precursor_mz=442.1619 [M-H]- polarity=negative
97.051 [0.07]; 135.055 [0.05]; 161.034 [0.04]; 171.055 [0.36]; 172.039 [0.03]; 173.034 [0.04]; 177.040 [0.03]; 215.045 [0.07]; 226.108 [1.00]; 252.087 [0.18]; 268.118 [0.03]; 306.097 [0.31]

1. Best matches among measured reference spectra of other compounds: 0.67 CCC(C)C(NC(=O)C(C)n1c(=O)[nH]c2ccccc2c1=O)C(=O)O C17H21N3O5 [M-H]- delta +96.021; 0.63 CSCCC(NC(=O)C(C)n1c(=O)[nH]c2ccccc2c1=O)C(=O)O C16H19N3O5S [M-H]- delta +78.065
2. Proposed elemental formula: C23H21N7O3
3. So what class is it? Benzodiazepines
4. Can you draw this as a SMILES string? O=C(CC1NC(=O)c2ccccc2NC1=O)Nc1n[nH]c(CCc2c[nH]c3ccccc23)n1
5. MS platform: Orbitrap ID-X
6. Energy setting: NCE 30%
